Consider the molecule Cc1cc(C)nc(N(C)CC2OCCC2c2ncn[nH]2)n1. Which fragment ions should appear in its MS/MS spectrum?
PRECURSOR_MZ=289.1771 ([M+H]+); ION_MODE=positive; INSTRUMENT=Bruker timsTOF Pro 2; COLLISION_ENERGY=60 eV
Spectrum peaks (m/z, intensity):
TALL (above 30% of base peak)	82.0421 96.0563 107.0608 108.0570 110.0717 122.0732 138.1031 162.1031
